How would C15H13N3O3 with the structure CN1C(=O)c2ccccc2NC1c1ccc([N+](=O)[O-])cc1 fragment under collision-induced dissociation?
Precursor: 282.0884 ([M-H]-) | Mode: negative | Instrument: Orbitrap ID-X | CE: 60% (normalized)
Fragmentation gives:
strong [above 30% of base peak] | 45.993 [NO2-]
medium [5-30%] | 92.026 102.034 [C7H4N-] 122.024 [C6H4NO2-]
weak [below 5%] | 92.050 [C6H6N-]
